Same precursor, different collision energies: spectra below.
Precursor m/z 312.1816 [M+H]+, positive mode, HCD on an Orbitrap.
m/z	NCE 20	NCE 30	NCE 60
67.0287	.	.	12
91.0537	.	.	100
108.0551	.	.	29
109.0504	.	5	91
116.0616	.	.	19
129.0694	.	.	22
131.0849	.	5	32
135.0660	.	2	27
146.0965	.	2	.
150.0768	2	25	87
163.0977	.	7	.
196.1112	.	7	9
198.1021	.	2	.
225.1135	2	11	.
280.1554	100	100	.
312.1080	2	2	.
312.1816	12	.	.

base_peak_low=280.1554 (C16H18N5+); base_peak_high=91.0537 (C7H7+)
Q: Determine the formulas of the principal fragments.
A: 280.1554 C16H18N5+; 150.0768 C6H8N5+; 135.0660 C6H7N4+; 131.0849 C10H11+; 129.0694 C10H9+; 116.0616 C9H8+; 91.0537 C7H7+
Q: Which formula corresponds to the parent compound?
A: C17H21N5O
Q: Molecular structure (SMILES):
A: CCC(CNc1cc(C)nc2ncnn12)(OC)c1ccccc1
Q: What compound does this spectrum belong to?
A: N-(2-Methoxy-2-phenylbutyl)-5-methyl-[1,2,4]triazolo[1,5-a]pyrimidin-7-amine
